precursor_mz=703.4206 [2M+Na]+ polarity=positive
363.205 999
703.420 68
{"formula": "C21H28N2O2", "precursor_ion": "C42H56N4NaO4+", "instrument": "Bruker timsTOF Pro 2", "collision_energy": "20 eV", "ccs": "267.2"}
